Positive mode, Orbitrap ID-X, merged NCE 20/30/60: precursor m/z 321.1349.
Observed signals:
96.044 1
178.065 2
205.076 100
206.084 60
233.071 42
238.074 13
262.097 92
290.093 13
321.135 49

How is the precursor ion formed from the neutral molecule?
[M+H]+
Neutral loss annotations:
CH5N (methylamine) to 290.093
Anyone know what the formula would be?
C18H16N4O2
Canonical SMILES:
CNC(=O)CNC(=O)c1cc(-c2ccccn2)nc2ccccc12
